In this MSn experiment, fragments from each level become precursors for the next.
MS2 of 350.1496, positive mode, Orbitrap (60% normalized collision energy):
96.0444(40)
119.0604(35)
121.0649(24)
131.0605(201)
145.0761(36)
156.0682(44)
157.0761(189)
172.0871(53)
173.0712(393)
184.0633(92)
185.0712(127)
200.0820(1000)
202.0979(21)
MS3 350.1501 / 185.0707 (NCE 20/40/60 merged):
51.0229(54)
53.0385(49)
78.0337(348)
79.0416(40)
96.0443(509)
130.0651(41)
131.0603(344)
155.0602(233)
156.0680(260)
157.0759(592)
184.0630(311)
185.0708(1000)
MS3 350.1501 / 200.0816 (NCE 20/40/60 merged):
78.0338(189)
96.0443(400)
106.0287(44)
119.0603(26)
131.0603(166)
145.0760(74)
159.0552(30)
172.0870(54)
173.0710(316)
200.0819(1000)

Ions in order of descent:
C20H20N3O3+, minus C9H11NO2 gives C11H9N2O+
C20H20N3O3+, minus C9H10O2 gives C11H10N3O+
adduct	[M+H]+
formula	C20H19N3O3
smiles	CC(Oc1ccccc1)C(=O)N1CCc2nc3ccccn3c(=O)c2C1
